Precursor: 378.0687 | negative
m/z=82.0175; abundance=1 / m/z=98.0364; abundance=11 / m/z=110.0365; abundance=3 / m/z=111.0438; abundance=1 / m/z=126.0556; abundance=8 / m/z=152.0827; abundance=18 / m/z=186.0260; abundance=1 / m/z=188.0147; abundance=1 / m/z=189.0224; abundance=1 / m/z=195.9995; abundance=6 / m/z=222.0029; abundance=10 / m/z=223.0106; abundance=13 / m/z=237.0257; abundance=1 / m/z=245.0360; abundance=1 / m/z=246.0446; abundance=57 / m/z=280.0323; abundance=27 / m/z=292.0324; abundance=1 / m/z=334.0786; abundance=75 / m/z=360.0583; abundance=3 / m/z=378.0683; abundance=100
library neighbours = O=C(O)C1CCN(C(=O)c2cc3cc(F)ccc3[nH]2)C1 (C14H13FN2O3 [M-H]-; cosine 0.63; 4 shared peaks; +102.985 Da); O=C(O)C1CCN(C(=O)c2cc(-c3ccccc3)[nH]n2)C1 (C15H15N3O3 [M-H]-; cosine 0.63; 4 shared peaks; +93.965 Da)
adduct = [M-H]-
formula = C17H18ClN3O3S
smiles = Cc1sc(NC(=O)CN2CCC(C(=O)O)C2)nc1-c1ccc(Cl)cc1
instrument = Bruker timsTOF Pro 2
collision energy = stepped 20/40/60 eV
ccs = 194.1
